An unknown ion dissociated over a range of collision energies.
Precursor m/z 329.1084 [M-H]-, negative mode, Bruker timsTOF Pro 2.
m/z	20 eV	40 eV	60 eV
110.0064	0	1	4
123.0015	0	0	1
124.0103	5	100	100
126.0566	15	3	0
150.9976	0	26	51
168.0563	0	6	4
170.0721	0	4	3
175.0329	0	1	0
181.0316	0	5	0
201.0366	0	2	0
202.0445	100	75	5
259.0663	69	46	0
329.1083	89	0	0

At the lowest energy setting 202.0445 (C10H8N3S-) is the base peak; at the highest, 124.0103 (C5H4N2S-) is.
{"fragments": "259.0663 C12H11N4OS-; 202.0445 C10H8N3S-; 150.9976 C6H3N2OS-; 126.0566 C6H8NO2-; 124.0103 C5H4N2S-", "formula": "C16H18N4O2S", "smiles": "CCCC(=O)NCC(=O)Nc1ccnc(Sc2ccccn2)c1"}
